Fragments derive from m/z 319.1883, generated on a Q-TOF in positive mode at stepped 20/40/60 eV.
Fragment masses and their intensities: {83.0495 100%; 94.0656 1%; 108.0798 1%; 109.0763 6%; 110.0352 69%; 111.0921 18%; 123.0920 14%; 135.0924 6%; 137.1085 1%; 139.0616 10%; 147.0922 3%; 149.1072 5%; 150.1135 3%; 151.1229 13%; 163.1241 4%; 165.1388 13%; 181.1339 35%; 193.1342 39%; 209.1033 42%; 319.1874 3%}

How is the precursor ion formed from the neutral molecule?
[M+H]+
Calc. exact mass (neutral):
318.1804
Precursor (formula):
C15H23N6O2+
Fragment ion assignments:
209.1033 C9H13N4O2+; 193.1342 C11H17N2O+; 181.1339 C10H17N2O+; 110.0352 C4H4N3O+; 83.0495 C5H7O+
Fragment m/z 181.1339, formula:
C10H17N2O+
Assign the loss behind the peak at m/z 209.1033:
C6H10N2
Candidate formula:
C15H22N6O2
How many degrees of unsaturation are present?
8
Groups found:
amide, pyrazole
What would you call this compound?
2-methyl-N-{[(2S,3R)-2-(1,3,5-trimethyl-1H-pyrazol-4-yl)oxolan-3-yl]methyl}-2H-1,2,3-triazole-4-carboxamide
Identify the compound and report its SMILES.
Cc1nn(C)c(C)c1C1OCCC1CNC(=O)c1cnn(C)n1
